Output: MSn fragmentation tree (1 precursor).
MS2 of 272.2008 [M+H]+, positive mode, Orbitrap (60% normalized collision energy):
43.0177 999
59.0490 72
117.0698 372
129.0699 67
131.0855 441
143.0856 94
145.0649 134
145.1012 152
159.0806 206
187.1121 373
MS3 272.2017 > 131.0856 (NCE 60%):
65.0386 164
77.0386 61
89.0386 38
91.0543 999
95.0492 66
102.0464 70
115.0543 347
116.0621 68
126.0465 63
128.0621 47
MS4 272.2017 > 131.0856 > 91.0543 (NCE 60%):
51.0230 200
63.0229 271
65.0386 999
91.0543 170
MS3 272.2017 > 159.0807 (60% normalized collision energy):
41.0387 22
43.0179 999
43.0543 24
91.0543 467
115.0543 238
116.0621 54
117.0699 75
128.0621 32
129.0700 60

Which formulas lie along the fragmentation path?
C18H26NO+ -(C8H15NO)-> C10H11+ -(C3H4)-> C7H7+
C18H26NO+ -(C7H15N)-> C11H11O+
Formula	C18H25NO
Name	Nepinalone
Smiles	CC1(CCN2CCCCC2)C(=O)CCc2ccccc21
